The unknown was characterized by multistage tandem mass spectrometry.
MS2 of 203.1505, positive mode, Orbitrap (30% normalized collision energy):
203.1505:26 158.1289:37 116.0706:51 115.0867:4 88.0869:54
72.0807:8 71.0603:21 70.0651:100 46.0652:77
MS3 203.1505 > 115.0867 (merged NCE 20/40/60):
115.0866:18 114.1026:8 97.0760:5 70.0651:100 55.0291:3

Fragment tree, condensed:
C8H19N4O2+ -(C3H8N2O)-> C5H11N2O+
adduct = [M+H]+
formula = C8H18N4O2
class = Amino acids, peptides, and analogues
name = (2S)-2-amino-5-[(N,N-dimethylcarbamimidoyl)amino]pentanoic acid
smiles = CN(C)C(N)=NCCCC(N)C(=O)O
reported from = Vicia faba, Caenorhabditis elegans
